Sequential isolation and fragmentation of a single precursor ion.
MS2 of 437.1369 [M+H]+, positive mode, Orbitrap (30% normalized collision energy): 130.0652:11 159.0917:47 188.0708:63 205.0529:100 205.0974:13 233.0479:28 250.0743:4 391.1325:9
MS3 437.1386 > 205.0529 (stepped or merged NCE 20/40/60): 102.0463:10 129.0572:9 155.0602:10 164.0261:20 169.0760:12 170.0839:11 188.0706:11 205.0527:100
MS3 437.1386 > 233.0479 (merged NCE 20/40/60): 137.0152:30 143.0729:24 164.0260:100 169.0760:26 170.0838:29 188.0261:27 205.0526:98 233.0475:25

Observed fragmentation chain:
C23H22ClN4O3+ -(C12H12N2O3)-> C11H10ClN2+
C23H22ClN4O3+ -(C11H12N2O2)-> C12H10ClN2O+
Deduce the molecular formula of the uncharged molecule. C23H21ClN4O3. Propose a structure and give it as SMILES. c1(-c2n[nH]c(C)c2CC(=O)NC(Cc2c[nH]c3ccccc23)C(=O)O)ccc(Cl)cc1.
